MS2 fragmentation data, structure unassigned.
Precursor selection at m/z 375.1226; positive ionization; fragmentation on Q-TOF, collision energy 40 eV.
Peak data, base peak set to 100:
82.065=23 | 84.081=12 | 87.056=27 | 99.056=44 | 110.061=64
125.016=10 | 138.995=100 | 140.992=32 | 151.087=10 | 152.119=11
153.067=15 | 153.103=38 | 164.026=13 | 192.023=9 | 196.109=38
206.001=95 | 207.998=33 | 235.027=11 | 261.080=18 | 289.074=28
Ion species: [M+H]+
Determine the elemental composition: C18H19ClN4O3
Write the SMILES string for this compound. O=C(c1cc(-c2cccc(Cl)c2)on1)N1CCCC(N2CCNC2=O)C1
What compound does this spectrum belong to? 1-{1-[5-(3-chlorophenyl)-1,2-oxazole-3-carbonyl]piperidin-3-yl}imidazolidin-2-one
